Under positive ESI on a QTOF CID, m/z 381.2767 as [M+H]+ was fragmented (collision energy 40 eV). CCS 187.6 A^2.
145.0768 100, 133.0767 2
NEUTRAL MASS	380.2688
FORMULA	C22H32N6
PRECURSOR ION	C22H33N6+
GROUPS	tertiary amine; pyridine; piperidine; imidazole; pyrazole
SMILES	CCN1CCCC(CN(C)Cc2cnc3c(C)cccn23)C1c1cnn(C)c1
